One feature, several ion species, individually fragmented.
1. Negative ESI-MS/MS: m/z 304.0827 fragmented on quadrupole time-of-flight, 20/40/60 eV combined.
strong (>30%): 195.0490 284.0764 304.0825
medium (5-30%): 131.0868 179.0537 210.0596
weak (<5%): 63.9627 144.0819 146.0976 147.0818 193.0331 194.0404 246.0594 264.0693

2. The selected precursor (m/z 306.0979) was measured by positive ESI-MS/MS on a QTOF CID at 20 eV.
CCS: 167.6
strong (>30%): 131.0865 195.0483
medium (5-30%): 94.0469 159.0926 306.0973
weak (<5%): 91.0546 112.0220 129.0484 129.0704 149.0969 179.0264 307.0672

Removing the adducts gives 305.0900 from 304.0827 as [M-H]-, 305.0906 from 306.0979 as [M+H]+.
1. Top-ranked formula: C13H17F2NO3S
2. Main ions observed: from the [M+H]+ precursor, 112.0220 C5H6NS+; 94.0469 C3H6F2N+; 91.0546 C7H7+
3. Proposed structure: O=S(=O)(NCC(F)(F)CO)c1ccc2c(c1)CCCC2
4. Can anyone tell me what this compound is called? N-(2,2-difluoro-3-hydroxypropyl)-5,6,7,8-tetrahydronaphthalene-2-sulfonamide
